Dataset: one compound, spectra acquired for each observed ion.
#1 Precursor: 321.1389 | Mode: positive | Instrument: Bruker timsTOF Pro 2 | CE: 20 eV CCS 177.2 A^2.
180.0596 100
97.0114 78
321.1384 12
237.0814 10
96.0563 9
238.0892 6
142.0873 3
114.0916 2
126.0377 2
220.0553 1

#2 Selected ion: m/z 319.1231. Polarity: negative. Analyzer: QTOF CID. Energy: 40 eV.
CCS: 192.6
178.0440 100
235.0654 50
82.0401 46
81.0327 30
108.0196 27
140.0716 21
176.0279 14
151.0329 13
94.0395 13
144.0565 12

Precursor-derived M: 320.1316 from 321.1389 as [M+H]+, 320.1304 from 319.1231 as [M-H]-.
What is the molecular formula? C15H20N4O2S
Note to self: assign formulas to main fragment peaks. from the [M+H]+ precursor, 237.0814 C10H13N4OS+, 180.0596 C8H10N3S+, 142.0873 C7H12NO2+, 97.0114 C5H5S+, 96.0563 C4H6N3+
Structure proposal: CCC(C)C(=O)NCC(=O)Nc1ccnn1Cc1ccsc1
